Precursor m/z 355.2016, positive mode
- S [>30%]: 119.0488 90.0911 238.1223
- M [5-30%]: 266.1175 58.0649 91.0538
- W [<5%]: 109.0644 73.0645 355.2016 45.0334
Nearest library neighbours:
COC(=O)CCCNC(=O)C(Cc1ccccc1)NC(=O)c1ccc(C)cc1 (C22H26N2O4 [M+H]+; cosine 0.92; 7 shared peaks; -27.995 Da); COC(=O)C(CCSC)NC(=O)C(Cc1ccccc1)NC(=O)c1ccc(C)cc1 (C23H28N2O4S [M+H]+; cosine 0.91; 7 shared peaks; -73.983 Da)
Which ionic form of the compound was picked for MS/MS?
[M+H]+
Which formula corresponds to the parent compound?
C21H26N2O3
Indicative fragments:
91.0538 = benzyl/tropylium
Structure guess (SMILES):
COCCCNC(=O)C(Cc1ccccc1)NC(=O)c1ccc(C)cc1
MS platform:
Orbitrap ID-X
Energy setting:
merged NCE 15/20/60
